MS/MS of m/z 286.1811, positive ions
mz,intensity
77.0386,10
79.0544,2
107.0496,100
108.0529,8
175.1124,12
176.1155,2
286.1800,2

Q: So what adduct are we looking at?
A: [M+H-H2O]+
Q: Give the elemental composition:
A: C18H25NO3
Q: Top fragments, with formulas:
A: 175.1124 C12H15O+; 107.0496 C7H7O+; 77.0386 C6H5+
Q: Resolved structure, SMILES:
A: c1(OC2CCCC2)ccc(CNC(=O)C(C)(O)C2CC2)cc1
Q: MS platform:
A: Bruker timsTOF Pro 2
Q: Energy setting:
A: 20/40/60 eV combined
Q: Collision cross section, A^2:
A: 180.7
